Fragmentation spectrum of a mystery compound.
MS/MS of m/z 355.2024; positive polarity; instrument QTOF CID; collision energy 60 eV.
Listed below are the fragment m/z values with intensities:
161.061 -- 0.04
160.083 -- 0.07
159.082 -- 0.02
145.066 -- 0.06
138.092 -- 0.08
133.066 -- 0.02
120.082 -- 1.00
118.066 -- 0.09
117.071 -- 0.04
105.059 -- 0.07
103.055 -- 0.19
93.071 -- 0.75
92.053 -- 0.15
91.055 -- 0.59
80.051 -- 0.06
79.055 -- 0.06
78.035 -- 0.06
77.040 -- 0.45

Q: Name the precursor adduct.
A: [M+H]+
Q: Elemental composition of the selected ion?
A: C21H27N2O3+
Q: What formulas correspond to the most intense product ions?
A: 120.082 C8H10N+, 118.066 C8H8N+, 105.059 C7H7N+, 103.055 C8H7+, 93.071 C7H9+, 91.055 C7H7+, 80.051 C5H6N+, 77.040 C6H5+
Q: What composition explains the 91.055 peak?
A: C7H7+
Q: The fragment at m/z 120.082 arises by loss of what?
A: C13H17NO3
Q: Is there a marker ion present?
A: 91.055 = benzyl/tropylium, 77.040 = phenyl
Q: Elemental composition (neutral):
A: C21H26N2O3
Q: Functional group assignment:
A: amide; methoxy; benzene ring; pyridine
Q: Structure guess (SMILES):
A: COc1cc2c(cc1OC)CCN(C(=O)c1ccc(C(C)C)cn1)CC2
